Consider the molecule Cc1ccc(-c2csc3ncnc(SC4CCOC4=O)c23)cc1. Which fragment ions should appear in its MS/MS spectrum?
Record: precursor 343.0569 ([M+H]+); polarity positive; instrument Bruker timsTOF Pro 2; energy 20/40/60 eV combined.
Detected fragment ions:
224.044 10; 225.049 16 = C13H9N2S+; 251.064 14; 257.021 79 = C13H9N2S2+; 259.026 17; 285.052 23 = C15H13N2S2+; 297.052 12 = C16H13N2S2+; 343.058 100 = C17H15N2O2S2+
CCS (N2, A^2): 173.8
